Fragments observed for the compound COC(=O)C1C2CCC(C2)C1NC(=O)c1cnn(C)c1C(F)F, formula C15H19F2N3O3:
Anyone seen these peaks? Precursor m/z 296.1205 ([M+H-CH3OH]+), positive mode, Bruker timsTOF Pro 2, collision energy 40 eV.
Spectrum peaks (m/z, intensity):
159.0369:100[C6H5F2N2O+] 121.0653:43[C8H9O+] 93.0336:34[C6H5O+] 93.0698:4[C7H9+] 139.0308:3[C6H4FN2O+] 91.0547:3[C7H7+] 77.0387:2[C6H5+] 65.0386:2[C5H5+]
Collision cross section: 160.5
